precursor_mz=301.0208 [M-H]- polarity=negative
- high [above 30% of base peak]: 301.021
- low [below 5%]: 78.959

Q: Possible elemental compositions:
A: C15H11ClN2OS (0.0 ppm), C14H11N2O2PS (+0.6 ppm), C8H10F4N4S2 (-0.7 ppm), C11H10O10 (+2.3 ppm), C10H11ClF4N2S (+4.4 ppm); 30 CHNOPSFCl formulas within 5 ppm
Q: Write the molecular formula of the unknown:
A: C15H11ClN2OS
Q: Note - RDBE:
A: 11
Q: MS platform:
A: Orbitrap ID-X
Q: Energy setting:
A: 30% (normalized)
